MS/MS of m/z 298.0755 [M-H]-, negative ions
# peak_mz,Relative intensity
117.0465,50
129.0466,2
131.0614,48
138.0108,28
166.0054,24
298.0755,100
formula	C16H14ClN3O
fragments	138.0108 C7H5ClN-, 131.0614 C8H7N2-, 117.0465 C7H5N2-
rdbe	11
smiles	c1cccc2c1ncn2CC(=O)NCc1ccc(Cl)cc1
name	2-(1H-1,3-benzodiazol-1-yl)-N-[(4-chlorophenyl)methyl]acetamide
instrument	Bruker timsTOF Pro 2
collision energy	20 eV
ccs	172.7
